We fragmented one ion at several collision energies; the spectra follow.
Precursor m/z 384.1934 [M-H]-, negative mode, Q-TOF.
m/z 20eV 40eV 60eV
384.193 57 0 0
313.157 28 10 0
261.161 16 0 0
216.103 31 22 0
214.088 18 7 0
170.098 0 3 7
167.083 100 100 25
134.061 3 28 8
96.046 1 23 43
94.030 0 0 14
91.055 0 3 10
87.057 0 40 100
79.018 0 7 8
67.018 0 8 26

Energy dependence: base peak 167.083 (C8H11N2O2-) at low CE -> 87.057 (C3H7N2O-) at high CE.
Annotated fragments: 261.161 C15H21N2O2-; 216.103 C13H14NO2-; 214.088 C13H12NO2-; 167.083 C8H11N2O2-; 134.061 C8H8NO-; 96.046 C5H6NO-; 94.030 C5H4NO-; 91.055 C7H7-. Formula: C21H27N3O4. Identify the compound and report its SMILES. c1ccoc1CNC(=O)CN(C)C(=O)C(NC(=O)c1ccccc1C)C(C)C.
